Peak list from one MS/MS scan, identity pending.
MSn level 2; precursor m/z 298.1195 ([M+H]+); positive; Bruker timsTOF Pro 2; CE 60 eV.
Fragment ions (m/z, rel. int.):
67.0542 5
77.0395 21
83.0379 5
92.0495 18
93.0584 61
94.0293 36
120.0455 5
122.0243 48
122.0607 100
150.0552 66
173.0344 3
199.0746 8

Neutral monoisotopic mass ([M+H]+): 298.1195 - 1.0073 = 297.1122 Da
Candidates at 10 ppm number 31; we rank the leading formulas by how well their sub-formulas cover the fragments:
C16H15N3O3 +3.0 ppm, 100%
C10H16N7O2P +6.4 ppm, 100%
C9H12FN9O2 +8.2 ppm, 100%
C11H13F2N7O -9.2 ppm, 100%
C9H15N9OS +0.7 ppm, 98%
Rather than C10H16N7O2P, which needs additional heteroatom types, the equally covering C16H15N3O3 is selected (+3.0 ppm, RDBE 11).
Product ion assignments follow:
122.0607 C7H8NO+, loss of C9H8N2O2
94.0293 C5H4NO+, loss of C11H12N2O2
93.0584 C6H7N+, loss of C10H9N2O3
92.0495 C6H6N+, loss of C10H10N2O3
77.0395 C6H5+, loss of C10H11N3O3; phenyl
Fragments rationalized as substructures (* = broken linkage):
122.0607 *c1coc(C2CCC2)n1
77.0395 *c1cccc(*)c1
This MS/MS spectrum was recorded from c1(-c2cccc(OC)c2)noc(-c2coc(C3CCC3)n2)n1, which has the formula C16H15N3O3.
